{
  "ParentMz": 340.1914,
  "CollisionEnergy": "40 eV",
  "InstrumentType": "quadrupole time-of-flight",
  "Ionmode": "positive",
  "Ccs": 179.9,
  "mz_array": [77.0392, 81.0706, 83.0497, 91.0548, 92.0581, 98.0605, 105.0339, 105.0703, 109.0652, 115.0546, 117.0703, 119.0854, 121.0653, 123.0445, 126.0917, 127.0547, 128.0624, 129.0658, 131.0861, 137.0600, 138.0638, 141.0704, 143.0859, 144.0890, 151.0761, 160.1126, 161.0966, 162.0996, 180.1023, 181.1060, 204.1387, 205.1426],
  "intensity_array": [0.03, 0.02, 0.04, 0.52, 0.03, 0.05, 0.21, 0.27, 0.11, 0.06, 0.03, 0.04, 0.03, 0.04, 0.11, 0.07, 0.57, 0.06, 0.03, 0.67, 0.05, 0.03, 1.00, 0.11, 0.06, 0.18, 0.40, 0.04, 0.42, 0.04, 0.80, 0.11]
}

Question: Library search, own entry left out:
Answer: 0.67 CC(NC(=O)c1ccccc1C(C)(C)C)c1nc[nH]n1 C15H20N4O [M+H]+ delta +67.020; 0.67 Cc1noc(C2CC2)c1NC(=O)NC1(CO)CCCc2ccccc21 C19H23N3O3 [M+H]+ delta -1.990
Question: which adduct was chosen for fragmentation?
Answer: [M+H]+
Question: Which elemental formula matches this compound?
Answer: C21H25NO3
Question: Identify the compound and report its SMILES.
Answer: COc1cccc2c1OCCN(C(=O)CCC(C)c1ccccc1)C2
